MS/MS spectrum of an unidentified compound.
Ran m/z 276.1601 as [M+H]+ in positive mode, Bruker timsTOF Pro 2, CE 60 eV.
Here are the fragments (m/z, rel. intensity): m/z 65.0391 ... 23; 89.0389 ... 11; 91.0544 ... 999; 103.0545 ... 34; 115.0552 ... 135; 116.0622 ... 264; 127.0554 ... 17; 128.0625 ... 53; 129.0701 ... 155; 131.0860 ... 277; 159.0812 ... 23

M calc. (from [M+H]+): 276.1601 - 1.0073 = 275.1528 Da
For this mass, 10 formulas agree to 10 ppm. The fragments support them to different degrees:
C9H21N7OS 0.0 ppm, 51%
C16H21NO3 +2.5 ppm, 100%
C10H22N5O2P +6.2 ppm, 68%
C14H18FN5 -6.5 ppm, 99%
C9H18FN7O2 +8.1 ppm, 91%
Checked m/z 159.0812 again - fits C11H11O+ under C16H21NO3, nothing fits under C14H18FN5.
Fragment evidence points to C16H21NO3; deviation +2.5 ppm, 7 rings plus double bonds.
Explaining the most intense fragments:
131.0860 C10H11+, loss of C6H11NO3
129.0701 C10H9+, loss of C6H13NO3
128.0625 C10H8+, loss of C6H14NO3
116.0622 C9H8+, loss of C7H14NO3
115.0552 C9H7+, loss of C7H15NO3
103.0545 C8H7+, loss of C8H15NO3
91.0544 C7H7+, loss of C9H15NO3; benzyl/tropylium
Fragments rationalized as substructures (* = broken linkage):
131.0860 *c1cccc2c1CCCC2
129.0701 *c1cccc2c1CCCC2
Note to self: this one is O=C(c1cccc2c1CCCC2)N1CC(O)C(CO)C1, C16H21NO3.
